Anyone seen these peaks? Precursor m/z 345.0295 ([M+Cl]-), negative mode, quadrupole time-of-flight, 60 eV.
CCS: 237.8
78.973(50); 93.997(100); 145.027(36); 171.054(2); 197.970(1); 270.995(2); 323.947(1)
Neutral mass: 310.0599. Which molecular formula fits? C11H13F3N2O3S. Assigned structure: CS(=O)(=O)NCCNC(=O)c1ccc(C(F)(F)F)cc1.
